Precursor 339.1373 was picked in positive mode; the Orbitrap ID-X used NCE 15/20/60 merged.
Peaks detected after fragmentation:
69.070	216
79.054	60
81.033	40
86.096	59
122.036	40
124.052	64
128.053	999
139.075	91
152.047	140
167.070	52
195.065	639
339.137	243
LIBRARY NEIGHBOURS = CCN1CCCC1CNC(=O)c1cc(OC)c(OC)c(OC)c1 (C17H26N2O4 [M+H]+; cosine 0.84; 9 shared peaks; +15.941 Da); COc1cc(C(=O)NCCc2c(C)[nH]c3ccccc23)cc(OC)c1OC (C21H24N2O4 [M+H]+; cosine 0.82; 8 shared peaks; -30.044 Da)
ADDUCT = [M+H]+
CANDIDATE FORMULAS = C16H22N2O4S (0.0 ppm), C24H18O2 (-1.9 ppm), C11H17F3N6O3 (-4.1 ppm); 34 CHNOPSFCl formulas within 5 ppm
FORMULA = C16H22N2O4S
GROUPS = amide, methoxy, benzene ring, piperidine
NAME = 3,4,5-trimethoxy-N-(1-piperidinylcarbothioyl)benzamide
SMILES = COc1cc(C(=O)NC(=S)N2CCCCC2)cc(OC)c1OC
